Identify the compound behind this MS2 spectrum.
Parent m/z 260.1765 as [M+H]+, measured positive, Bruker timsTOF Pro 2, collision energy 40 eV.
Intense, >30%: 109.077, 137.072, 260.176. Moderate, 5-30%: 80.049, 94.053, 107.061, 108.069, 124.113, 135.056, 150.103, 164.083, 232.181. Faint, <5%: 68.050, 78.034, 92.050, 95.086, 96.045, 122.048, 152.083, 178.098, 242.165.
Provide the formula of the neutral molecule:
C15H21N3O
SMILES:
O=C(c1ccnc(NC)c1)N1CC2CCCCC2C1
